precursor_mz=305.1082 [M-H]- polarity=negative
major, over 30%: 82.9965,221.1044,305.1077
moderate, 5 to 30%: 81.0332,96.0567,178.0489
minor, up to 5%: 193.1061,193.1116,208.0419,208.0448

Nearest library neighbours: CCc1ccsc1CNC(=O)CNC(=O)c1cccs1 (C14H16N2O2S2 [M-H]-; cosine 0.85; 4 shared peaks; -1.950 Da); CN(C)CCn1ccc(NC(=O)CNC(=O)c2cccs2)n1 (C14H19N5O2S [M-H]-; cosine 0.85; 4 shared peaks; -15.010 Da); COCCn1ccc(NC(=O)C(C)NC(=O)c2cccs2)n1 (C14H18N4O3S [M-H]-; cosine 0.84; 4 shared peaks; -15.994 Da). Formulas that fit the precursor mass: C14H18N4O2S (+1.4 ppm), C9H21F3N4S2 (-1.6 ppm), C13H20ClFN2O3 (+2.7 ppm), C10H18N4O7 (-6.8 ppm); 42 CHNOPSFCl formulas within 10 ppm. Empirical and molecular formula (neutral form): C14H18N4O2S. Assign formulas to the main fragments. 221.1044 C10H13N4O2-; 82.9965 C4H3S-; 81.0332 C5H5O-. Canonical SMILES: CC(C)C(NC(=O)c1cccs1)C(=O)Nc1ccn(C)n1. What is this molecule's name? 3-methyl-N-(1-methyl-1H-pyrazol-3-yl)-2-[(thiophen-2-yl)formamido]butanamide. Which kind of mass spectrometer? Bruker timsTOF Pro 2. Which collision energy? stepped 20/40/60 eV. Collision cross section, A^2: 177.5.
